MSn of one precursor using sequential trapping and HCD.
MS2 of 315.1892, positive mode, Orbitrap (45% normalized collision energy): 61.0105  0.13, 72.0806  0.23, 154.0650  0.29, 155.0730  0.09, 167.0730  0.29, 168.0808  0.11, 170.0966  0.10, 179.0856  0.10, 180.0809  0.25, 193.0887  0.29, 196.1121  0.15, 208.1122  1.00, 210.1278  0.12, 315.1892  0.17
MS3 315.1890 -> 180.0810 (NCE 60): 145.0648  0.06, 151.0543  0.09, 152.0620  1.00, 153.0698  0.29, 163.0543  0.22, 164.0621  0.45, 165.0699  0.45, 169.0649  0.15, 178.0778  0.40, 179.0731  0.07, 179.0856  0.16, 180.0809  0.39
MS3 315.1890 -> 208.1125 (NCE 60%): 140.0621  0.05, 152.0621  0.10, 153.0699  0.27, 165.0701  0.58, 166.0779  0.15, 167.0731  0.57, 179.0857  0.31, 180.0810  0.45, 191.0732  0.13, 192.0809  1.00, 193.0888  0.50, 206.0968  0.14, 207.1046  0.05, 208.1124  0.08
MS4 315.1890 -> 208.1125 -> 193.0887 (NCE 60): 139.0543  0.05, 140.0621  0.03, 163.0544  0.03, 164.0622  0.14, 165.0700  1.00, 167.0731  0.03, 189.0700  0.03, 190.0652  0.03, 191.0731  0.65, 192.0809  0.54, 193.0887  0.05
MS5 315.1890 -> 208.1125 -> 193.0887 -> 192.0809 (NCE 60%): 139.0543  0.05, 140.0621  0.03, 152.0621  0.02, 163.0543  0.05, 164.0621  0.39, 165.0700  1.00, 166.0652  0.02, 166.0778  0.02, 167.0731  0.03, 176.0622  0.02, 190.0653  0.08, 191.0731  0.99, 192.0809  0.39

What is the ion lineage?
C19H27N2S+ -(C6H17NS)-> C13H10N+
C19H27N2S+ -(C4H13NS)-> C15H14N+ -(CH3)-> C14H11N+ -(H)-> C14H10N+
Adduct: [M+H]+
Formula: C19H26N2S
Class: Quinolines and derivatives / Indoloquinolines
Name: pergolide
Smiles: CCCN1CC(CSC)CC2c3cccc4[nH]cc(c34)CC21
